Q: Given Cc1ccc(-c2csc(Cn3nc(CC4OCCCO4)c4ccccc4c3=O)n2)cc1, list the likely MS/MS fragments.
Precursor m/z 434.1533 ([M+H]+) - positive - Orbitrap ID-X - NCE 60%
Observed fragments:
Intense (>30%) | 87.044, 148.034, 188.053
Moderate (5-30%) | 59.049, 146.060
Faint (<5%) | 147.026, 161.042
